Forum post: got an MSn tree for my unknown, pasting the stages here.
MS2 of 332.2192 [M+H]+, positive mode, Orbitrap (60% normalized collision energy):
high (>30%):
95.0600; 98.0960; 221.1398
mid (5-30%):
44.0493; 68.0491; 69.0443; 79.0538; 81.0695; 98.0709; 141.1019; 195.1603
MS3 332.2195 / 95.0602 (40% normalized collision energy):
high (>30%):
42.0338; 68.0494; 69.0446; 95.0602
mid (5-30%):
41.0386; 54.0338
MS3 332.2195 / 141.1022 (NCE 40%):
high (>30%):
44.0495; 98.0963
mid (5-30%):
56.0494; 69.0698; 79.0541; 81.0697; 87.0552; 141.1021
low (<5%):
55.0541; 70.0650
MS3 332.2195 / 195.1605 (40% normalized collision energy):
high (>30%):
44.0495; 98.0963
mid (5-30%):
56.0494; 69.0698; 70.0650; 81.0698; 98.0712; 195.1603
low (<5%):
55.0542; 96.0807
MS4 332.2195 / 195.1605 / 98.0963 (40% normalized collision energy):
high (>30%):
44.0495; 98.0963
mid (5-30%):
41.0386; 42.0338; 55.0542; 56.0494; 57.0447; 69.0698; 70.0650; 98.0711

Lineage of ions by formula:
C16H26N7O+, minus C11H19N5O gives C5H7N2+
C16H26N7O+, minus C9H13N5 gives C7H13N2O+
C16H26N7O+, minus C6H7N3O gives C10H19N4+, minus C4H7N3 gives C6H12N+
1. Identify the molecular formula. C16H25N7O
2. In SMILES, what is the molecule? C1CCN(C(=O)NC(C)c2cn[nH]c2)CC1Cn1nc(C)nc1C
